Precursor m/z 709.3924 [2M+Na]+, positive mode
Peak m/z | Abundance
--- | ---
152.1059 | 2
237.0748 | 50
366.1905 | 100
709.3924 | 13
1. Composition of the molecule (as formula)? C18H25N5O2
2. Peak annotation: 366.1905 C18H25N5NaO2+; 237.0748 C11H10N4NaO+
3. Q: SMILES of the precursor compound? CCC1(CO)CCCN1C(=O)Nc1ccc(-n2nc(C)cc2C)nc1
4. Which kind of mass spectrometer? Bruker timsTOF Pro 2
5. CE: 20/40/60 eV combined
6. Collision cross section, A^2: 261.8
